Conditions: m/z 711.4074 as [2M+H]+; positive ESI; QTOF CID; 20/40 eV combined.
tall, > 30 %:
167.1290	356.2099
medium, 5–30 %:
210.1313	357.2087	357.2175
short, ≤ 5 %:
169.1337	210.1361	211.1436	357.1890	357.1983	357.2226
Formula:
C19H25N5O2
Fragmentation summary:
356.2099 C19H26N5O2+, 167.1290 C8H15N4+
List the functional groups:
urea, benzene ring
Elucidated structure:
CN(Cc1nnc(C2CC2)n1C)C(=O)NC1CCCOc2ccccc21
Best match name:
3-[(5-cyclopropyl-4-methyl-4H-1,2,4-triazol-3-yl)methyl]-3-methyl-1-(2,3,4,5-tetrahydro-1-benzoxepin-5-yl)urea
